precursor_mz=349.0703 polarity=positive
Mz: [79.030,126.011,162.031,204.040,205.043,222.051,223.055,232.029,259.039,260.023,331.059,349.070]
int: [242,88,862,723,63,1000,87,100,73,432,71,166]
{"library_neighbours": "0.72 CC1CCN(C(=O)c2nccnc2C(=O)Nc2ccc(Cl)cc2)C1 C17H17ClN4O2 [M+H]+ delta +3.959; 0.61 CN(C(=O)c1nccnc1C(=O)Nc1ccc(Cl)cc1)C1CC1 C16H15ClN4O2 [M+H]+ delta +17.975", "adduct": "[M+H]+", "neutral_mass": "348.0625", "formula": "C15H13ClN4O4", "fragments": "331.059 C15H12ClN4O3+; 260.023 C12H7ClN3O2+; 259.039 C12H8ClN4O+; 232.029 C11H7ClN3O+; 222.051 C9H8N3O4+; 204.040 C9H6N3O3+; 162.031 C7H4N3O2+; 126.011 C6H5ClN+", "smiles": "O=C(O)CCNC(=O)c1nccnc1C(=O)Nc1ccc(Cl)cc1", "instrument": "Bruker timsTOF Pro 2", "collision_energy": "stepped 20/40/60 eV", "ccs": "181.6"}
